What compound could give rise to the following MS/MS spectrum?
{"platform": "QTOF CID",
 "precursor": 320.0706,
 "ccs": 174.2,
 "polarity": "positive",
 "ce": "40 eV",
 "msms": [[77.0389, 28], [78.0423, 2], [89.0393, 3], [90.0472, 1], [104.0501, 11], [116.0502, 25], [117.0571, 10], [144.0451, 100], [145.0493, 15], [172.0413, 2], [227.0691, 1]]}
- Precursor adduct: [M+H]+
- Assigned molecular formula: C14H13N3O4S
- SMILES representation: CCS(=O)(=O)Cc1noc(-c2cc(-c3ccccc3)no2)n1
